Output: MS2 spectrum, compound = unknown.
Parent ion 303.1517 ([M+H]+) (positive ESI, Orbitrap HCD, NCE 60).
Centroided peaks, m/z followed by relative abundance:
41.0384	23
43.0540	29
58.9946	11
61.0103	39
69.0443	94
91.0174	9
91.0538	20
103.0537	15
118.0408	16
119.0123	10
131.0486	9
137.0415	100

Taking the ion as [M+H]+, the neutral mass is 303.1517 - 1.0073 = 302.1444 Da.
My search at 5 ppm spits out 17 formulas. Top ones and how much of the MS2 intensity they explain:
C7H20F2N8OS -1.5 ppm, 90%
C9H18N8O4 -2.2 ppm, 82%
C10H19FN8S +2.3 ppm, 88%
C17H22N2OS -2.8 ppm, 97%
C17H19FN2O2 +4.5 ppm, 60%
Chosen: C17H22N2OS. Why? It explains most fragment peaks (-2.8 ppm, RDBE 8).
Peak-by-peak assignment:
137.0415 C8H9S+, loss of C9H14N2O
118.0408 C8H6O+, loss of C9H17N2S
103.0537 C8H7+, loss of C9H16N2OS
91.0538 C7H7+, loss of C10H16N2OS
69.0443 C3H5N2+, loss of C14H18OS
43.0540 C3H7+, loss of C14H16N2OS
41.0384 C3H5+, loss of C14H18N2OS
Putative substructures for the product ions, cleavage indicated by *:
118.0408 *CCOc1ccccc1*
69.0443 *n1ccnc1
Class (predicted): Benzenoids / Phenol ethers
Matched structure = Neticonazole, C17H22N2OS, CCCCCOc1ccccc1C(=CSC)n1ccnc1
